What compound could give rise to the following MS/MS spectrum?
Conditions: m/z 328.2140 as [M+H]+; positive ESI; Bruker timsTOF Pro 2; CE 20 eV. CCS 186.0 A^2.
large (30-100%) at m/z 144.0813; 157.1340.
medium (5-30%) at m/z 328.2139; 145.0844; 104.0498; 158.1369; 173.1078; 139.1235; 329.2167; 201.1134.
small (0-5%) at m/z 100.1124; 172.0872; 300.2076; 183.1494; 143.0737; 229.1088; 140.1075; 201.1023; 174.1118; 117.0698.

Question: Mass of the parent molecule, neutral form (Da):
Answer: 327.2059
Question: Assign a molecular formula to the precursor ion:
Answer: C18H26N5O+
Question: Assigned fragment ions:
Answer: 201.1134 C11H13N4+, 183.1494 C10H19N2O+, 172.0872 C10H10N3+, 157.1340 C8H17N2O+, 139.1235 C8H15N2+, 100.1124 C6H14N+
Question: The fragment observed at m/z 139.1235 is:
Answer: C8H15N2+
Question: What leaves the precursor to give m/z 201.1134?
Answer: C7H13NO
Question: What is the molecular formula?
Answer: C18H25N5O
Question: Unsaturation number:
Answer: 9
Question: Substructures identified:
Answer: amide; secondary amine; benzene ring
Question: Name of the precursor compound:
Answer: 1-(azepan-1-yl)-2-{[1-(1-phenyl-1H-1,2,3-triazol-4-yl)ethyl]amino}ethan-1-one
Question: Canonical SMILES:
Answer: c1(C(C)NCC(=O)N2CCCCCC2)cn(-c2ccccc2)nn1
